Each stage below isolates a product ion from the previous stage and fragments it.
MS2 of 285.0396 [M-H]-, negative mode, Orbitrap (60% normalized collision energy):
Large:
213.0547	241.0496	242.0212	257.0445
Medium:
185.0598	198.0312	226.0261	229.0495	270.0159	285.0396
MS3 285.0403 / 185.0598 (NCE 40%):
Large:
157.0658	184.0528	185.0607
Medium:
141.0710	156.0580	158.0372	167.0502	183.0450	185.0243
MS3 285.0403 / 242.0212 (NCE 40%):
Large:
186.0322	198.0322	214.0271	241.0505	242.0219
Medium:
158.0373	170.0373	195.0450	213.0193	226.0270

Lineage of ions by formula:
C15H9O6-, minus C2H3O gives C13H6O5-
- What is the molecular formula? C15H10O6
- Natural-product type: Polyketides > Polycyclic aromatic polyketides
- Identify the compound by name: 3-hydroxymorindone
- Connectivity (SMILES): Cc1c(O)cc2c(c1O)C(=O)c1ccc(O)c(O)c1C2=O
- Which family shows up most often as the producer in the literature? Rubiaceae
